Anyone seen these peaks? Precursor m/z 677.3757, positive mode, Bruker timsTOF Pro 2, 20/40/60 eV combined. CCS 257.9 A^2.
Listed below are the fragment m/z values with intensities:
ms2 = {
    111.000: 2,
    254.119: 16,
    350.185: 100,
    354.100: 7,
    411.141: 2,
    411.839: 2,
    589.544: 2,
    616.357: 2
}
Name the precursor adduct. [2M+Na]+
Composition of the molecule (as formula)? C19H25N3O2
Assigned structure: Cc1cc(C)n(C(C)CC(=O)N2CCc3ccccc3C2CO)n1
